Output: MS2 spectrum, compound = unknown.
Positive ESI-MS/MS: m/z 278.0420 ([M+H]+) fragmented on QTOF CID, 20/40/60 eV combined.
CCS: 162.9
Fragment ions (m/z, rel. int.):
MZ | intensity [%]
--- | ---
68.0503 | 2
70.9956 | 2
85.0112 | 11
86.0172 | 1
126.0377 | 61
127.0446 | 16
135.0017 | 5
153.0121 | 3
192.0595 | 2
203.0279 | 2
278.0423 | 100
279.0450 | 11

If [M+H]+ is correct, the neutral compound is 278.0420 - 1.0073 = 277.0347 Da.
Taking C12H11N3OS2 from the 46 candidates at 10 ppm (+1.3 ppm error, RDBE 9).
Product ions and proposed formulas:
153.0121 C6H5N2OS+, loss of C6H7NS
135.0017 C6H3N2S+, loss of C6H9NOS
126.0377 C6H8NS+, loss of C6H4N2OS
Annotation: Cc1nc(C)c(Cn2cnc3sccc3c2=O)s1, C12H11N3OS2
